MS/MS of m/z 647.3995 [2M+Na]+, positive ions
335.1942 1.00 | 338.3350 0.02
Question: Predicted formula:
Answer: C16H28N2O4
Question: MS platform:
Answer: Bruker timsTOF Pro 2
Question: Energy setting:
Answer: 20 eV
Question: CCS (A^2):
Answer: 235.1
